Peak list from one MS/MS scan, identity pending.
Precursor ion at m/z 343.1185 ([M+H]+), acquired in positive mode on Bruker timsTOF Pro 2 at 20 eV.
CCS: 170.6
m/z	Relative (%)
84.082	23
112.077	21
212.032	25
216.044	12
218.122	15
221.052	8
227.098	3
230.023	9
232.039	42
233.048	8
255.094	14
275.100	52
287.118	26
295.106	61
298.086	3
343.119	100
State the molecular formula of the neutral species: C15H14F4N4O. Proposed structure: O=C(c1nnn(-c2ccc(F)cc2)c1C(F)(F)F)N1CCCCC1.
